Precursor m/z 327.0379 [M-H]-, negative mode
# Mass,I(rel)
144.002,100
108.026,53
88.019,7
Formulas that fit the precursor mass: C11H17FO6S2 (+0.4 ppm), C14H14ClFN2O2S (+1.0 ppm), C11H18Cl2F4S (+2.9 ppm), C10H16O10S (-3.8 ppm), C11H12N4O6S (-7.9 ppm); 103 CHNOPSFCl formulas within 10 ppm. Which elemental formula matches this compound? C14H14ClFN2O2S. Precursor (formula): C14H13ClFN2O2S-. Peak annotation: 144.002 C6H4ClFN-, 108.026 C6H3FN-, 88.019 C6H2N-. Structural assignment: Cc1cc(CSC(C)C(=O)Nc2ccc(F)cc2Cl)on1. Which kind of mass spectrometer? Bruker timsTOF Pro 2. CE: 60 eV. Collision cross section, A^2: 169.9.
